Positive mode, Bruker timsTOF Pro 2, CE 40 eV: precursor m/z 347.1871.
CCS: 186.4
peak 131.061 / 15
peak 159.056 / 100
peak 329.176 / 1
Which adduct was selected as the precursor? [M+H]+
Give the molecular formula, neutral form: C21H22N4O
Calculate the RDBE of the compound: 13
Any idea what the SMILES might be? Cn1cnc2cc(C(=O)Nc3ccccc3N3CC4CCC3C4)ccc21
Annotated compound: N-(2-{2-azabicyclo[2.2.1]heptan-2-yl}phenyl)-1-methyl-1H-1,3-benzodiazole-5-carboxamide
